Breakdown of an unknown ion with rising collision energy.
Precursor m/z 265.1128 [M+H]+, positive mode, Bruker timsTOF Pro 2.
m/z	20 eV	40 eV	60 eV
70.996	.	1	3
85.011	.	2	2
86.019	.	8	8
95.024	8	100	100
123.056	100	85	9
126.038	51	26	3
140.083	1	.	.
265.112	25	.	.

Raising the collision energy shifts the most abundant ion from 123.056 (C6H7N2O+) to 95.024 (C4H3N2O+).
{"fragments": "126.038 C6H8NS+, 123.056 C6H7N2O+, 95.024 C4H3N2O+", "formula": "C12H16N4OS", "smiles": "CCn1cc(C(=O)NCc2nc(C)c(C)s2)cn1"}
